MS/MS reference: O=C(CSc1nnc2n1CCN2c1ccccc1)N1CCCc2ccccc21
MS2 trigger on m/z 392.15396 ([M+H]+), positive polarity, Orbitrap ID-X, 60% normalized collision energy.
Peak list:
High at m/z 118.06483 [C8H8N+], 148.02125 [C8H6NS+], 189.04778.
Mid at m/z 146.05980 [C9H8NO+], 146.09615 [C10H12N+], 161.01645, 162.03693 [C9H8NS+], 164.05267 [C9H10NS+], 172.07546 [C11H10NO+], 187.09752 [C10H11N4+], 231.06979 [C11H11N4S+], 259.06457 [C12H11N4OS+].
